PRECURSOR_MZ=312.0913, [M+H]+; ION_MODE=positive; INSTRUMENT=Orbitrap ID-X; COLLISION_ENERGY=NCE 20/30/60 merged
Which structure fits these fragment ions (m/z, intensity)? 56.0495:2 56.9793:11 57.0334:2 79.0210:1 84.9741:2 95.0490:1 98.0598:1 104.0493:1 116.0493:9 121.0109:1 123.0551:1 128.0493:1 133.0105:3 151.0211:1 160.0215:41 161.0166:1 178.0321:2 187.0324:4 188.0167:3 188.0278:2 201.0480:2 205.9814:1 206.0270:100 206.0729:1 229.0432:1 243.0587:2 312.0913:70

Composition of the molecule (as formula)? C15H13N5OS. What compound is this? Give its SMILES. c1cnn(C2CN(C(=O)c3csc(-c4ccccc4)n3)C2)n1.
